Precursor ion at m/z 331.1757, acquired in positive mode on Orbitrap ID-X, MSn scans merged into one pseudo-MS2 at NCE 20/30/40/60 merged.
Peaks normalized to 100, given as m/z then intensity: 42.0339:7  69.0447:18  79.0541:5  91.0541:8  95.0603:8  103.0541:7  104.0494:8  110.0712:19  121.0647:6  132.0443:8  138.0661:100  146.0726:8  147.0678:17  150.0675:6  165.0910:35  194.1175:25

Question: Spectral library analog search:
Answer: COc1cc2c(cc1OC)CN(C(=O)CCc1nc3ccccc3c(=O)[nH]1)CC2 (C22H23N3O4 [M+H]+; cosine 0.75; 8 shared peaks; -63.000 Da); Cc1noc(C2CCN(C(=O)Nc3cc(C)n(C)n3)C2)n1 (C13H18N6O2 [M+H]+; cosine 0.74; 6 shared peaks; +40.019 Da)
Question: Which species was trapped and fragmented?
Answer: [M+H]+
Question: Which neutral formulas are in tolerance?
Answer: C16H26O7 (+1.7 ppm), C17H22N4O3 (-2.3 ppm), C14H28F2O4S (+2.4 ppm), C10H22N10OS (-4.4 ppm); 21 CHNOPSFCl formulas within 5 ppm
Question: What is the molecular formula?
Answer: C17H22N4O3
Question: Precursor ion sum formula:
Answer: C17H23N4O3+
Question: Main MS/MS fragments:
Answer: 194.1175 C11H16NO2+; 165.0910 C10H13O2+; 138.0661 C6H8N3O+
Question: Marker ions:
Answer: 91.0541 = benzyl/tropylium
Question: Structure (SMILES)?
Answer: C(=O)(Nc1cc(C)nn1C)N1CCc2cc(OC)c(OC)cc2C1
